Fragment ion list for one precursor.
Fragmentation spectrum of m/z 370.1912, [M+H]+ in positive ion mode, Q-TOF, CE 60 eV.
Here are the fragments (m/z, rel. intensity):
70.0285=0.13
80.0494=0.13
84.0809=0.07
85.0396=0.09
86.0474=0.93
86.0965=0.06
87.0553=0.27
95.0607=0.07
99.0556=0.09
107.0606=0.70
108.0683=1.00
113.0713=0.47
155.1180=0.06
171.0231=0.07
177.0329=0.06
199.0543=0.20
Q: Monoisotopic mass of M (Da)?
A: 369.1835
Q: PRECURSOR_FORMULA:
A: C16H28N5O3S+
Q: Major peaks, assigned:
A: 113.0713 C5H9N2O+; 108.0683 C6H8N2+; 107.0606 C6H7N2+; 99.0556 C4H7N2O+; 87.0553 C3H7N2O+; 85.0396 C3H5N2O+; 80.0494 C5H6N+; 70.0285 C3H4NO+
Q: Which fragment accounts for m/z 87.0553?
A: C3H7N2O+
Q: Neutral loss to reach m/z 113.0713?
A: C11H19N3O2S
Q: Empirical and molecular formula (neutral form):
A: C16H27N5O3S
Q: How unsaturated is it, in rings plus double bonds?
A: 6
Q: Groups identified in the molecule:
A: sulfone, tertiary amine, urea, pyrazole
Q: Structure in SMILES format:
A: CCN(CCNC(=O)N1CCS(=O)(=O)CC1c1cnn(C)c1)C1CC1
